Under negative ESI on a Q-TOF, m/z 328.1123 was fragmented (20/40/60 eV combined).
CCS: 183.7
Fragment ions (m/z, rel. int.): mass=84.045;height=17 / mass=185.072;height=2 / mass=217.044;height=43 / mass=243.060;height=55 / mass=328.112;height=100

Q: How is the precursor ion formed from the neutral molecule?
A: [M-H]-
Q: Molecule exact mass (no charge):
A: 329.1198
Q: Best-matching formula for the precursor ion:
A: C17H18N3O2S-
Q: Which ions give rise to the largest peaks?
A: 243.060 C13H11N2OS-, 217.044 C11H9N2OS-, 84.045 C4H6NO-
Q: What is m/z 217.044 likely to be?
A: C11H9N2OS-
Q: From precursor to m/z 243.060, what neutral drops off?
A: C4H7NO
Q: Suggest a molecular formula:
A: C17H19N3O2S
Q: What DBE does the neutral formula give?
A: 10
Q: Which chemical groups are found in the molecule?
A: lactam, thioether, benzene ring, pyrimidine
Q: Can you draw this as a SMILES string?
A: C1(=O)CCCN1CCSc1nc(=O)c(C)c(-c2ccccc2)[nH]1
Q: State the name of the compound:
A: 5-methyl-2-{[2-(2-oxopyrrolidin-1-yl)ethyl]sulfanyl}-6-phenyl-1,4-dihydropyrimidin-4-one
